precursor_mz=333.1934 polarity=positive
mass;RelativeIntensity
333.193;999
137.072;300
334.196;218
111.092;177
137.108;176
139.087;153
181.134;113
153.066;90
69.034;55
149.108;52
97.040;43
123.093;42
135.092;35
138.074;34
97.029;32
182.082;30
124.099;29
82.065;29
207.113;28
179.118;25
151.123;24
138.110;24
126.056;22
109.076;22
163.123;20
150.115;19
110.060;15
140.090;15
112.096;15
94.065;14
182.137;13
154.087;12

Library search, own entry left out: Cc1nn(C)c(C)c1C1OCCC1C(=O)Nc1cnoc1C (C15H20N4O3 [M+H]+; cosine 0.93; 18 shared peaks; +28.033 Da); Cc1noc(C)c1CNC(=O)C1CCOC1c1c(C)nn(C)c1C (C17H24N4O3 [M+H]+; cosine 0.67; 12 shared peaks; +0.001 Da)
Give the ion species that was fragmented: [M+H]+
Assigned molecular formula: C17H24N4O3
Total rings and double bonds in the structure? 8
Can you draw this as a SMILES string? CCc1onc(C)c1NC(=O)C1CCOC1c1c(C)nn(C)c1C
Which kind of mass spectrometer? Bruker timsTOF Pro 2
Collision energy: 20/40/60 eV combined
CCS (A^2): 183.0
